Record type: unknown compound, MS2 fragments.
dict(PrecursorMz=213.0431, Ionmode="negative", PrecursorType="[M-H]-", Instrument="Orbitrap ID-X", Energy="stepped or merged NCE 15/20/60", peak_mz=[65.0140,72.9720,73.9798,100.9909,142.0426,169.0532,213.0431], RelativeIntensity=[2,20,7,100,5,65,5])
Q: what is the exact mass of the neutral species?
214.0509
Report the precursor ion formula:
C9H10ClN2O2-
Assign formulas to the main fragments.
169.0532 C8H10ClN2-; 100.9909 C3H2ClN2-
Determine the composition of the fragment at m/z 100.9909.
C3H2ClN2-
Which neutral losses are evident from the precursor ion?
CO2 (carbon dioxide) to 169.0532
Elemental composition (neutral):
C9H11ClN2O2
Which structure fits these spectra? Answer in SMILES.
O=C(O)c1c(Cl)cnn1C1CCCC1
